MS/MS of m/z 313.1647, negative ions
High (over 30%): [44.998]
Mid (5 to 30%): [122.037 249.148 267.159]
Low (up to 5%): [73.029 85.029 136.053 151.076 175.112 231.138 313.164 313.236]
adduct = [M+HCOO]-
formula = C15H24O4
fragments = 267.159 C15H23O4-; 249.148 C15H21O3-; 151.076 C9H11O2-; 122.037 C7H6O2-; 73.029 C3H5O2-
class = Oxepanes
groups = alcohol; epoxide
smiles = C=C(C)C1CC(O)C(C)C12CC(O)C1(C)OC1C2O
instrument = Orbitrap ID-X, MSn scans merged into one pseudo-MS2
collision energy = NCE 15/20/40/60 merged
